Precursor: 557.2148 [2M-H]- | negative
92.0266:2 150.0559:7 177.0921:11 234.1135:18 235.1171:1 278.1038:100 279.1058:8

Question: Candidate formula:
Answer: C14H17NO5
Question: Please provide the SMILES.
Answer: O=C(O)CNC(=O)c1cccc(OCC2CCCO2)c1
Question: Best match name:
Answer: 2-({3-[(oxolan-2-yl)methoxy]phenyl}formamido)acetic acid
Question: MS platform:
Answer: Bruker timsTOF Pro 2
Question: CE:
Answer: stepped 20/40/60 eV
Question: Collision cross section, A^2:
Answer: 228.8
